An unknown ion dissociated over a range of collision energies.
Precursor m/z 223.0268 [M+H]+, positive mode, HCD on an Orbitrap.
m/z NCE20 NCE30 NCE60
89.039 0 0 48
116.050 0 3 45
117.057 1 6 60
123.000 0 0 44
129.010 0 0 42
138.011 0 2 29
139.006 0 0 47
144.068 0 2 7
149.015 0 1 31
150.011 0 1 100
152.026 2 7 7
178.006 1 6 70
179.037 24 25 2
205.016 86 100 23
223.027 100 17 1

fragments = 205.016 C10H6ClN2O+; 179.037 C9H8ClN2+
formula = C10H7ClN2O2
smiles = OC(=O)c1cn[nH]c1-c1ccccc1Cl
